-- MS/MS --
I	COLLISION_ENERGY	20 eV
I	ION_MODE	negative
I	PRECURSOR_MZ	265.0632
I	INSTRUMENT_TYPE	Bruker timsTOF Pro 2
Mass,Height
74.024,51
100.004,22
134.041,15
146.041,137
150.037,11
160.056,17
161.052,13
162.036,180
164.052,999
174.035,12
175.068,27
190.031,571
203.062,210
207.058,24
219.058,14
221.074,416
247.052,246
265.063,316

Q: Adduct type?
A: [M-H]-
Q: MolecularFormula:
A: C12H11FN2O4
Q: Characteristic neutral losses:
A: H2O (water) to 247.052, CO2 (carbon dioxide) to 221.074, C2H5NO2 (glycine) to 190.031
Q: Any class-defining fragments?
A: 74.024 = glycinate
Q: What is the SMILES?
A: C(NC(=O)C1CC(=O)Nc2cc(F)ccc21)C(=O)O
